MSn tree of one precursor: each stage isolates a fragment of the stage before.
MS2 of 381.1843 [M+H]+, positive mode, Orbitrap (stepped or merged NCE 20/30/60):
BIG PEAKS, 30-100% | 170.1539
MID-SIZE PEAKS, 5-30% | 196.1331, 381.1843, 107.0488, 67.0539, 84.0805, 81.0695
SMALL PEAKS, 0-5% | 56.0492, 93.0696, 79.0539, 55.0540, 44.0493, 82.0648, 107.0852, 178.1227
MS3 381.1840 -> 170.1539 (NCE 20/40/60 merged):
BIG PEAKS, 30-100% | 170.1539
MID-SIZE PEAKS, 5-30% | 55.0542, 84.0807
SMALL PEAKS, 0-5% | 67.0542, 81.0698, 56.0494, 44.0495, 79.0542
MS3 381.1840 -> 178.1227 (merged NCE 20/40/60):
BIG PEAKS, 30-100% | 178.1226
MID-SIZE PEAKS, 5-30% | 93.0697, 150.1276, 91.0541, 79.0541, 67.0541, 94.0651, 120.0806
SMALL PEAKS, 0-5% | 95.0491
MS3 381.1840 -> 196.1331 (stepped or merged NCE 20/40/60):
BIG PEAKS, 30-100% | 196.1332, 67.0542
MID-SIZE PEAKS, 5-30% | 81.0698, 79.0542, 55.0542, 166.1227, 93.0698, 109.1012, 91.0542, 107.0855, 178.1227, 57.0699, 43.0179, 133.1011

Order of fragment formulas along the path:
C19H29N2O4S+ -(C9H9NO3S)-> C10H20NO+
C19H29N2O4S+ -(C8H13NO3S)-> C11H16NO+
C19H29N2O4S+ -(C8H11NO2S)-> C11H18NO2+
Formula: C19H28N2O4S
Smiles: CS(=O)(=O)c1ccc(CNC(=O)N2CCC(C3CCOCC3)CC2)cc1
